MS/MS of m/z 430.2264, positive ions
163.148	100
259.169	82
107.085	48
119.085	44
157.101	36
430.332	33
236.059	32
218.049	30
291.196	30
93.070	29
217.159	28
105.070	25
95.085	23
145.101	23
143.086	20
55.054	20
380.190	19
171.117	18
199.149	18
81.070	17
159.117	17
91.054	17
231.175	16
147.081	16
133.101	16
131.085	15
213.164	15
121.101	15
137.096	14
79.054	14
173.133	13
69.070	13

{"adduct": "[M+H]+", "neutral_mass": "429.2185", "formula": "C21H35NO6S", "fragments": "380.190 C20H30NO4S+; 291.196 C18H27O3+; 259.169 C17H23O2+", "diagnostic_ions": "69.070 = prenyl cation", "class": "Macrolides and analogues", "smiles": "COC1C=CC(C)(O)C(SCC(N)C(=O)O)CC(=O)OC(C)C(C)CCC=C1C", "instrument": "Orbitrap ID-X", "collision_energy": "merged NCE 20/45/60"}
